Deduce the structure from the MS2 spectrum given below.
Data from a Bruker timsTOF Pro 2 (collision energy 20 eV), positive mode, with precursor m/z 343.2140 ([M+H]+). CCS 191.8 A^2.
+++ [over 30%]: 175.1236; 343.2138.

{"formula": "C19H26N4O2", "smiles": "Cc1noc(C)c1CNC(=O)CCN1CCN(c2ccccc2)CC1", "name": "N-[(3,5-dimethyl-1,2-oxazol-4-yl)methyl]-3-(4-phenylpiperazin-1-yl)propanamide"}
